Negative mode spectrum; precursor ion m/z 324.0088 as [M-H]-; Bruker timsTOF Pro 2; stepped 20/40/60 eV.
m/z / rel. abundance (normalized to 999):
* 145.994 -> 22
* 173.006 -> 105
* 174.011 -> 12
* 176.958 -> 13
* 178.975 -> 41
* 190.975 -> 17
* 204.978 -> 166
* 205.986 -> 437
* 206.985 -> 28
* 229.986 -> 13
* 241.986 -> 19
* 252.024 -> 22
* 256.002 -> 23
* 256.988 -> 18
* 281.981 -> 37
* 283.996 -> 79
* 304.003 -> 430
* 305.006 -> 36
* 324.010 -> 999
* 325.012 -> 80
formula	C13H9F2N3OS2
smiles	O=C(Nc1nc2ccc3scnc3c2s1)C1CC(F)(F)C1
